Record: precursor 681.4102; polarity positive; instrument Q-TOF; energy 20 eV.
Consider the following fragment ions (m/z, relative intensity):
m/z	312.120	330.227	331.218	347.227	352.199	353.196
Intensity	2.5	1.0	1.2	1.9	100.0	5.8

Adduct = [2M+Na]+
Formula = C19H27N3O2
Fragments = 352.199 C19H27N3NaO2+
Rdbe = 8
